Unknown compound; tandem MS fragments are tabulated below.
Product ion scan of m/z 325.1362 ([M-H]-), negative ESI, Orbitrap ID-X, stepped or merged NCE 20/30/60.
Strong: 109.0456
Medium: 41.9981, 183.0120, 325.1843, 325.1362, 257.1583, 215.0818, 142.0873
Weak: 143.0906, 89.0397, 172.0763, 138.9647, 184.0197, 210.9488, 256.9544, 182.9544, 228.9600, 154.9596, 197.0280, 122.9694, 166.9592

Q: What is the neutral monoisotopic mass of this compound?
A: 326.1431
Q: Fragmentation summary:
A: 215.0818 C12H11N2O2-; 109.0456 C7H6F-; 89.0397 C7H5-; 41.9981 CNO-
Q: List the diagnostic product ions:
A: 41.9981 = cyanate
Q: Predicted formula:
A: C19H19FN2O2
Q: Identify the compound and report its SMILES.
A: O=C(Cc1cccc(F)c1)NC1CCC(=O)NC1c1ccccc1
